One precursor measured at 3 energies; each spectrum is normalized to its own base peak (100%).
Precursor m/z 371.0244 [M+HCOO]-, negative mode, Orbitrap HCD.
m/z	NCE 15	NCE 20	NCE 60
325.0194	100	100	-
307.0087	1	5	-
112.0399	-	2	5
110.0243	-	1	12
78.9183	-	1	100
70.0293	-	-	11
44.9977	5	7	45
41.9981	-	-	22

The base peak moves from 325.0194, C13H14BrN2O3-, at the lowest energy to 78.9183, Br-, at the highest.
What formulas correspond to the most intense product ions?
325.0194 C13H14BrN2O3-; 110.0243 C5H4NO2-; 78.9183 Br-; 70.0293 C3H4NO-; 41.9981 CNO-
What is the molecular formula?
C13H15BrN2O3
Translate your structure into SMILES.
COc1cc(Br)cc(CNC(=O)C2CC2C(N)=O)c1
